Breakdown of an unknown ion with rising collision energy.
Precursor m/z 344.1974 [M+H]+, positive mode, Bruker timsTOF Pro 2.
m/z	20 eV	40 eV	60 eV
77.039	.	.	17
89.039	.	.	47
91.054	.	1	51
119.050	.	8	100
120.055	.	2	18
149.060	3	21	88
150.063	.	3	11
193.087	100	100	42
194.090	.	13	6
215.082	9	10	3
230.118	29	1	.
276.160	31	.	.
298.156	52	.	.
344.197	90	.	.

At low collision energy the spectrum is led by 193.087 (C11H13O3+); at high energy, 119.050 (C8H7O+) takes over.
Q: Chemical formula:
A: C19H25N3O3
Q: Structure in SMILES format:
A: CCOCc1cc(C(=O)N2CCCC(n3ccnc3)C2)ccc1OC
